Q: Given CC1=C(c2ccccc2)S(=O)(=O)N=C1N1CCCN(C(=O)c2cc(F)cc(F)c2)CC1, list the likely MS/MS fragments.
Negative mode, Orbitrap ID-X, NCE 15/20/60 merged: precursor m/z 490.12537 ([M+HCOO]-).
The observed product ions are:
strong (>30%): 44.99784 247.05391 380.15774 [C22H20F2N3O-] 444.11959 [C22H20F2N3O3S-]
medium (5-30%): 113.02025 142.06610 [C10H8N-] 156.02624 [C7H4F2NO-] 220.04286
weak (<5%): 41.99801 [CNO-] 183.09187 [C12H11N2-] 211.12320 [C14H15N2-] 254.07837
